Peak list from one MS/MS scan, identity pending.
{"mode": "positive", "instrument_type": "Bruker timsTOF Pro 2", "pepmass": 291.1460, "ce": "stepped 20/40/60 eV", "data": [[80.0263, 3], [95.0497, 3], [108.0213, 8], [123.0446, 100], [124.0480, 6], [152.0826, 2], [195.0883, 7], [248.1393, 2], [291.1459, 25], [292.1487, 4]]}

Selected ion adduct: [M+H]+. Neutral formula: C14H18N4O3. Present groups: amide, aniline nitrogen, piperidine, furan. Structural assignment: C1CCC(c2nnc(N)o2)CN1C(=O)c1ccoc1CC.
